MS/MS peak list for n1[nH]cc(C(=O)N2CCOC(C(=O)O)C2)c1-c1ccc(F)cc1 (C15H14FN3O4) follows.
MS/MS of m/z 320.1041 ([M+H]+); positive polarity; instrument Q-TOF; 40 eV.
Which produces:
134.0408 (5%),
162.0355 (17%),
171.0560 (2%),
189.0466 (100%)
CCS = 168.3
